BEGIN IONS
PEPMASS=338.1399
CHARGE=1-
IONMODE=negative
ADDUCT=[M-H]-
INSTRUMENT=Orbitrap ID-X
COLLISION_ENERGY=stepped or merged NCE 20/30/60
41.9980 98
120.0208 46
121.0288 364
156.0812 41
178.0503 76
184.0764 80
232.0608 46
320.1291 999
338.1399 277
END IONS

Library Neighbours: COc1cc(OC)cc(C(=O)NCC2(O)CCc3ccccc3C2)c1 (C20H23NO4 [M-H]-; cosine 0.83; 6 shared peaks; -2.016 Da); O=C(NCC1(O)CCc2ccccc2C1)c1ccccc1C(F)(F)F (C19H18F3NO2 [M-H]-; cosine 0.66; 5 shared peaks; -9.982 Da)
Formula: C20H21NO4
Fragments: 320.1291 C20H18NO3-, 121.0288 C7H5O2-, 41.9980 CNO-
Neutral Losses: H2O (water) to 320.1291
Diagnostic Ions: 41.9980 = cyanate
Groups: ester; amide; alcohol; methoxy; benzene ring
Smiles: COC(=O)c1ccc(C(=O)NCC2(O)CCc3ccccc3C2)cc1
